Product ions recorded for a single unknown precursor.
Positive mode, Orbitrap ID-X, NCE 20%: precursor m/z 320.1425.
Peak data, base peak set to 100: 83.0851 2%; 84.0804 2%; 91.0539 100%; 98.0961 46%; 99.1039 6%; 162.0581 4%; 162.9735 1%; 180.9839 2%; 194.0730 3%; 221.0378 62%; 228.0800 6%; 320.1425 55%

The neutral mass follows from [M+H]+ as 320.1425 - 1.0073 = 319.1352 Da.
Formula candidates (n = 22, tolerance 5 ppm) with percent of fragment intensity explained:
C15H23ClFNO3 +0.5 ppm, 96%
C16H21N3O2S -0.7 ppm, 99%
C14H15F2N7 -1.5 ppm, 96%
C16H18F5N -2.2 ppm, 96%
C16H21N3O2S explains the most fragment signal, so it is taken as the formula (-0.7 ppm, 8 rings plus double bonds).
Major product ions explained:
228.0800 C9H14N3O2S+, loss of toluene (C7H8)
221.0378 C10H9N2O2S+, loss of C6H13N
99.1039 C6H13N+, loss of C10H9N2O2S
98.0961 C6H12N+, loss of C10H10N2O2S
91.0539 C7H7+, loss of C9H15N3O2S; benzyl/tropylium
Substructures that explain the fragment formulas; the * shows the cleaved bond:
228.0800 *n1cc(S(=O)(=O)N2CCCC(C)C2)cn1
221.0378 *S(=O)(=O)c1cnn(Cc2ccccc2)c1
99.1039 *N1CCCC(C)C1
98.0961 *N1CCCC(C)C1
The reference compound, CC1CCCN(S(=O)(=O)c2cnn(Cc3ccccc3)c2)C1, has the formula C16H21N3O2S.
Stereo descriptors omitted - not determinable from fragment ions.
